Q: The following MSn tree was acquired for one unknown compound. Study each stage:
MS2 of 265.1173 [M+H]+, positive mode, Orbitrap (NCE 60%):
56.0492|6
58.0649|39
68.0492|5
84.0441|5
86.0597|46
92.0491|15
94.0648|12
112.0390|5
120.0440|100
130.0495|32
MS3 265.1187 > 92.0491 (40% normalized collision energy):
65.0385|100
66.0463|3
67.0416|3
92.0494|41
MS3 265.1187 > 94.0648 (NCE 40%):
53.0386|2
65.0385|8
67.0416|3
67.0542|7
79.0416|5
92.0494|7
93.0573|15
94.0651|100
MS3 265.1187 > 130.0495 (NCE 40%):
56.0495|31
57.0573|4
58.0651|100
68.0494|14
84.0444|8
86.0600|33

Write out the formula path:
C13H17N2O4+ -(C7H11NO4)-> C6H6N+
C13H17N2O4+ -(C7H9NO4)-> C6H8N+
C13H17N2O4+ -(C8H9NO)-> C5H8NO3+
1. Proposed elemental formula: C13H16N2O4
2. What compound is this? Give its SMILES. C(C(=O)N1CCOCC1CC(=O)O)c1ccncc1
